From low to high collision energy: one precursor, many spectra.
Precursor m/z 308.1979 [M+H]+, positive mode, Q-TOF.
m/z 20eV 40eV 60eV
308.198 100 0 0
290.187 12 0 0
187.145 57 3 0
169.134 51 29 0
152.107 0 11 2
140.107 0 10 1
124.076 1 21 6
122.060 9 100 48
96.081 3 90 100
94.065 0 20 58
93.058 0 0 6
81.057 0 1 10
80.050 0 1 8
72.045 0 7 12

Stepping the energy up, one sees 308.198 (C16H26N3O3+) lose its lead to 96.081 (C6H10N+).
Formula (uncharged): C16H25N3O3
Any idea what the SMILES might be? Cc1ccc(O)c(CN2CCCC(O)(CC(=O)N(C)C)C2)n1
